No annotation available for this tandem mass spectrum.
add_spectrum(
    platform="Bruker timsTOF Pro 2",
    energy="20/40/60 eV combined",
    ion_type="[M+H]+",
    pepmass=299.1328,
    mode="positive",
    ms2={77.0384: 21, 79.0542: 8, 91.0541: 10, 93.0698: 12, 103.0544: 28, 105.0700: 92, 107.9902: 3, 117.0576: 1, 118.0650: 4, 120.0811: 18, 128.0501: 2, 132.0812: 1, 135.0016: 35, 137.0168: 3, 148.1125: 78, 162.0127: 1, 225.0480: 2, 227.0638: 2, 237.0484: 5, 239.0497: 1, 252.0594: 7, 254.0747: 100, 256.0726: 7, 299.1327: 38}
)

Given [M+H]+, one obtains M = 299.1328 - 1.0073 = 298.1255 Da.
10 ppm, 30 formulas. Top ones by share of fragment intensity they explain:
C16H18N4S +1.0 ppm, 98%
C15H20ClFN2O +2.4 ppm, 86%
C14H20FN2O2P +3.0 ppm, 89%
C13H16F2N4O2 +4.7 ppm, 86%
On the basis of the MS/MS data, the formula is C16H18N4S (+1.0 ppm; 10 rings and double bonds).
Interpretation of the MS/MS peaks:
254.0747 C14H12N3S+, loss of dimethylamine or ethylamine (C2H7N)
148.1125 C10H14N+, loss of C6H5N3S
135.0016 C6H3N2S+, loss of C10H16N2
105.0700 C8H9+, loss of C8H10N4S
103.0544 C8H7+, loss of C8H12N4S
Final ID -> CN(C)Cc1ccccc1CNc1ncnc2ccsc12 | C16H18N4S
Remember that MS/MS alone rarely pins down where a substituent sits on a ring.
